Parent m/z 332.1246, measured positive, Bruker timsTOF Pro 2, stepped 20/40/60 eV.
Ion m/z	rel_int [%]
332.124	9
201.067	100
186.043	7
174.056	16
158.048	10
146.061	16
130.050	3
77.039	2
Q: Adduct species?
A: [M+H]+
Q: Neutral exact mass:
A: 331.1168
Q: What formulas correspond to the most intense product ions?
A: 201.067 C11H9N2O2+; 186.043 C10H6N2O2+; 158.048 C9H6N2O+
Q: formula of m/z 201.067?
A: C11H9N2O2+
Q: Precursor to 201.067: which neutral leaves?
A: C5H9NO3
Q: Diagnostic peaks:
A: 77.039 = phenyl
Q: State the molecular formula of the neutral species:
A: C16H17N3O5
Q: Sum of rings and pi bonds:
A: 10
Q: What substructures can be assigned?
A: carboxylic acid; amide; methoxy; benzene ring; morpholine; pyrazole
Q: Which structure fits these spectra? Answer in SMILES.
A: COc1ccc(-c2n[nH]cc2C(=O)N2CCOC(C(=O)O)C2)cc1
Q: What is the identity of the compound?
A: 4-[3-(4-methoxyphenyl)-1H-pyrazole-4-carbonyl]morpholine-2-carboxylic acid
